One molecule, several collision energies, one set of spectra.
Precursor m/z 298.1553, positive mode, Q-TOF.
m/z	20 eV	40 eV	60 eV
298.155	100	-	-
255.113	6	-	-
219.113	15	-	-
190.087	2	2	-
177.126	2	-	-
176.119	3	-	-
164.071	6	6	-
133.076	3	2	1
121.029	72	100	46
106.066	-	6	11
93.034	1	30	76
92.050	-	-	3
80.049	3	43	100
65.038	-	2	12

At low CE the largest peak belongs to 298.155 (C17H20N3O2+); by high CE, 80.049 (C5H6N+) is largest.
- Precursor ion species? [M+H]+
- Annotated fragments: 219.113 C12H15N2O2+, 121.029 C7H5O2+, 106.066 C7H8N+, 93.034 C6H5O+, 80.049 C5H6N+, 65.038 C5H5+
- Which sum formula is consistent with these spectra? C17H19N3O2
- Give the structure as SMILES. O=C(c1cccc(O)c1)N1CCN(Cc2ccncc2)CC1
